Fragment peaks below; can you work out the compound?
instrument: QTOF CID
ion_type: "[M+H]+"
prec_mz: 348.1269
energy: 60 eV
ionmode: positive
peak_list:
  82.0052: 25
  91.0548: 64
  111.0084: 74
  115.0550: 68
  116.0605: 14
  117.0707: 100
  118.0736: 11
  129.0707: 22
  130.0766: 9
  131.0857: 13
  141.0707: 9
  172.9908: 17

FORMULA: C18H21NO4S
SMILES: CC1(C)CC1(CNC(=O)c1ccc(S(C)(=O)=O)o1)c1ccccc1
